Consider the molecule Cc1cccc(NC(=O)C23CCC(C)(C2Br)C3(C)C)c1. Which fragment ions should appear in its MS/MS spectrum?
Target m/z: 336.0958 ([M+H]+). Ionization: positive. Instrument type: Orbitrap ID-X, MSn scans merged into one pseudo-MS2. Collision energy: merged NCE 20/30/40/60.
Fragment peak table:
81.0697,0.270[C6H9+] 91.0541,0.182[C7H7+] 93.0697,0.249[C7H9+] 121.1011,0.173[C9H13+] 123.1167,0.386[C9H15+] 149.0960,0.214[C10H13O+] 256.1697,0.637[C17H22NO+] 336.0960,1.000[C17H23BrNO+]
